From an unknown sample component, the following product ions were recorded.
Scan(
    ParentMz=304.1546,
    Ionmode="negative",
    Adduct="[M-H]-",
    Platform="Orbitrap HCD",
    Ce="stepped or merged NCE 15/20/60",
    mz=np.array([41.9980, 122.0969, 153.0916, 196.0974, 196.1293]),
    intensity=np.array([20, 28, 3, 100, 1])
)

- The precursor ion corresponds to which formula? C17H22NO4-
- Give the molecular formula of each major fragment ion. 196.0974 C10H14NO3-, 122.0969 C8H12N-, 41.9980 CNO-
- Determine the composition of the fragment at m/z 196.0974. C10H14NO3-
- Give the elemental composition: C17H23NO4
- Please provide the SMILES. O=C(NC(CC1CCCCC1)C(=O)O)OCc1ccccc1
